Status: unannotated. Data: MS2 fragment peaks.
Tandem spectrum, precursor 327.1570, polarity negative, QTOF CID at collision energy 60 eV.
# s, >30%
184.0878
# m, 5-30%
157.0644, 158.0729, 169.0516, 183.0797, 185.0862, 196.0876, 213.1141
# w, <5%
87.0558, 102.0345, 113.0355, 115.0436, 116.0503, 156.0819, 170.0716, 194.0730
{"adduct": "[M-H]-", "formula": "C16H20N6O2", "smiles": "CC(NC(N)=O)C(=O)N1CCCC1c1nc(-c2ccccc2)n[nH]1"}
